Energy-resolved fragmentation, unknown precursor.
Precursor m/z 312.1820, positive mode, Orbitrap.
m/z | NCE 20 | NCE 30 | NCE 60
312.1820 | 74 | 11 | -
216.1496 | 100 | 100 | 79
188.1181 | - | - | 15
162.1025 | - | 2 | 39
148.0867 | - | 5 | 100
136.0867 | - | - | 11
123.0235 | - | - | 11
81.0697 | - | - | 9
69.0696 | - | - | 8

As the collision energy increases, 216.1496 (C13H18N3+) gives way to 148.0867 (C8H10N3+) as the dominant ion.
Question: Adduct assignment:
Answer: [M+H]+
Question: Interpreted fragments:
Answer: 216.1496 C13H18N3+, 188.1181 C11H14N3+, 162.1025 C9H12N3+, 148.0867 C8H10N3+, 136.0867 C7H10N3+
Question: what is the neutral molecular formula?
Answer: C17H21N5O
Question: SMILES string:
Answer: O=c1ccncn1CC1CCN(c2ncnc3c2CCC3)CC1
Question: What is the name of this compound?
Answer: 3-[(1-{5H,6H,7H-cyclopenta[d]pyrimidin-4-yl}piperidin-4-yl)methyl]-3,4-dihydropyrimidin-4-one
